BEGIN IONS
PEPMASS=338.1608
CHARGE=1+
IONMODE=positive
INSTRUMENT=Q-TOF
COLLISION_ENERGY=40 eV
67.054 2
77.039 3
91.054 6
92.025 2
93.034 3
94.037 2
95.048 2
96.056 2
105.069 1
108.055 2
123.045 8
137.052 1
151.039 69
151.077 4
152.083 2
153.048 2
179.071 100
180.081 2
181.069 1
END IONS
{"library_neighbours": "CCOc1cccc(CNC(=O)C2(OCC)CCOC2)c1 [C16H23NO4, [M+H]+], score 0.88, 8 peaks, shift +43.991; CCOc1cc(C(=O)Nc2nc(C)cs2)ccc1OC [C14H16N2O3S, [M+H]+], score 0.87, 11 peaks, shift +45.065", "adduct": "[M+H]+", "neutral_mass": "337.1525", "candidate_formulas": "C10H23N7O4S (+0.9 ppm), C10H21ClFN9O (-1.9 ppm), C17H23NO6 (+2.9 ppm), C15H20FN5O3 (-4.4 ppm), C14H25ClFN3O3 (-9.9 ppm); 35 CHNOPSFCl formulas within 10 ppm", "formula": "C17H23NO6", "precursor_ion": "C17H24NO6+", "diagnostic_ions": "77.039 = phenyl", "smiles": "CCOc1cc(C(=O)N(CC(=O)O)C2CCOCC2)ccc1OC"}
